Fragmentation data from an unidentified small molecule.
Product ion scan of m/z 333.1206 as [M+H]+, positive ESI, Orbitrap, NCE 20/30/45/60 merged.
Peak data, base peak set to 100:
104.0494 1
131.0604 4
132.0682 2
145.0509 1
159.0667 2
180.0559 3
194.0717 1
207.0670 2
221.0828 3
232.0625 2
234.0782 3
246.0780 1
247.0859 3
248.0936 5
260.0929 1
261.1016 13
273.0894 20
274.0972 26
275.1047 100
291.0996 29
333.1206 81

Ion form [M+H]+; neutral M computed as 333.1206 - 1.0073 = 332.1133.
Formula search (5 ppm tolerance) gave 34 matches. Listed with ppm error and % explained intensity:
C16H12N8O -0.3 ppm, 100%
C13H21N2O6P -1.2 ppm, 98%
C13H13FN8O2 -3.7 ppm, 98%
Fragment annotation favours C16H12N8O, with a -0.3 ppm error and RDBE of 15.
Can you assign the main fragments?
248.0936 C14H10N5+, loss of C2H3N3O
131.0604 C8H7N2+, loss of C8H6N6O
We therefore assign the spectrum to Cc1nc2ccc(-n3c(-c4nonc4N)nc4cnccc43)cc2[nH]1, a compound of formula C16H12N8O.
